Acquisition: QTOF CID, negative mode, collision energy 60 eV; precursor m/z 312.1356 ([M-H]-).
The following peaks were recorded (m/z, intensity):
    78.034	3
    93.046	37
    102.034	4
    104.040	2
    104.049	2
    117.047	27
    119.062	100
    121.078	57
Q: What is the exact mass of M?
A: 313.1426
Q: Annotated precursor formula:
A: C17H18N3O3-
Q: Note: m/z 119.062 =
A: C7H7N2-
Q: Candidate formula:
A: C17H19N3O3
Q: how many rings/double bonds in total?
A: 10
Q: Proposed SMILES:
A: [nH]1nc2c(c1C(=O)NCc1cccc(C(=O)OC)c1)CCCC2
